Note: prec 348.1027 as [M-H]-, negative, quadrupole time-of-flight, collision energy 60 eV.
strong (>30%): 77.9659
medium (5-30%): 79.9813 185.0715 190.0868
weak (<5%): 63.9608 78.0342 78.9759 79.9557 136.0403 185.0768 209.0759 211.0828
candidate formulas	C16H19N3O4S (+1.0 ppm), C13H23ClF3NO2S (+2.8 ppm), C15H24ClNO4S (-4.2 ppm), C9H19F3N5O4P (-7.7 ppm); 84 CHNOPSFCl formulas within 10 ppm
formula	C16H19N3O4S
smiles	NS(=O)(=O)c1cc(C(=O)N2CCCCCC2c2ccncc2)co1
